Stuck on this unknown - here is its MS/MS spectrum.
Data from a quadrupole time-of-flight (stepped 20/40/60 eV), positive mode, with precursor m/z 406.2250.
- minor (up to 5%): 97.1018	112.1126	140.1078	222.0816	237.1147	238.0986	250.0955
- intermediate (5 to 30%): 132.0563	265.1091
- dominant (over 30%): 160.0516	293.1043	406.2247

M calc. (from [M+H]+): 406.2250 - 1.0073 = 405.2177 Da
Elemental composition C23H27N5O2 (+3.1 ppm, RDBE 13), picked from 67 formulas within 10 ppm.
Diagnostic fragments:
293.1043 C16H13N4O2+, loss of C7H15N
265.1091 C15H13N4O+, loss of C8H15NO
160.0516 C8H6N3O+, loss of C15H22N2O
132.0563 C7H6N3+, loss of C16H22N2O2
Which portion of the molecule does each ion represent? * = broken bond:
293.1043 *C(=O)c1ccc(C)c(NC(=O)c2cnc3c(cnn3C)c2)c1
265.1091 *c1ccc(C)c(NC(=O)c2cnc3c(cnn3C)c2)c1
160.0516 *C(=O)c1cnc2c(cnn2C)c1
132.0563 *c1cnc2c(cnn2C)c1
The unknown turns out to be N-[5-(3,5-dimethylpiperidine-1-carbonyl)-2-methylphenyl]-1-methyl-1H-pyrazolo[3,4-b]pyridine-5-carboxamide; its formula is C23H27N5O2 and its SMILES is Cc1ccc(C(=O)N2CC(C)CC(C)C2)cc1NC(=O)c1cnc2c(cnn2C)c1.
